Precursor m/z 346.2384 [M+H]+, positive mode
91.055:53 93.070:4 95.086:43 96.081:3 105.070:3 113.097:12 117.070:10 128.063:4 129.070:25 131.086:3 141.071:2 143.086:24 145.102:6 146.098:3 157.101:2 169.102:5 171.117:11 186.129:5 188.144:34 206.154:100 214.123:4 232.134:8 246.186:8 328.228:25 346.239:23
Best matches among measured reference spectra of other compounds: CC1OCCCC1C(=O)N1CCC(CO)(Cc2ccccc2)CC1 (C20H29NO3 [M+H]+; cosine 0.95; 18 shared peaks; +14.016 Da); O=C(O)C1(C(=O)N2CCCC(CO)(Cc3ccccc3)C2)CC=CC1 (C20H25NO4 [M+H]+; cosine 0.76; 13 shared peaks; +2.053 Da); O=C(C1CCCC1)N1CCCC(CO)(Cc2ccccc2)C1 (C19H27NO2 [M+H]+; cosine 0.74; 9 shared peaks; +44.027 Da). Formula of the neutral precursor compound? C21H31NO3. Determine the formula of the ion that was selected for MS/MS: C21H32NO3+. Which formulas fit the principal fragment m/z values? 206.154 C13H20NO+, 95.086 C7H11+, 91.055 C7H7+. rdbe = 7. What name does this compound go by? [4-benzyl-1-(2-ethyloxane-3-carbonyl)piperidin-4-yl]methanol. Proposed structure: CCC1OCCCC1C(=O)N1CCC(CO)(Cc2ccccc2)CC1. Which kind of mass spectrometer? Bruker timsTOF Pro 2. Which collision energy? 40 eV. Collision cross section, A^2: 181.7.
